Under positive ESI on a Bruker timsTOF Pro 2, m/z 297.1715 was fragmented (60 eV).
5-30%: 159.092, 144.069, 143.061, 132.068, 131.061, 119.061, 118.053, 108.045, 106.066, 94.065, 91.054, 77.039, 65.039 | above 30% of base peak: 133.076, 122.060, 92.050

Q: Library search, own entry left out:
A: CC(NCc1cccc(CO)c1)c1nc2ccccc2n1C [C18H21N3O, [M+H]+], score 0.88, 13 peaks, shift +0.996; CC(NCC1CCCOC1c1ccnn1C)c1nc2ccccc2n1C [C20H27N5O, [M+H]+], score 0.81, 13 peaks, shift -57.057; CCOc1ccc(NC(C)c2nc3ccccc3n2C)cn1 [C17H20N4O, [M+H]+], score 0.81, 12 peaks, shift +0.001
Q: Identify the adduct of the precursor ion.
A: [M+H]+
Q: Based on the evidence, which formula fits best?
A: C17H20N4O
Q: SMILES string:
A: COc1ccc(CNC(C)c2nc3ccccc3n2C)cn1
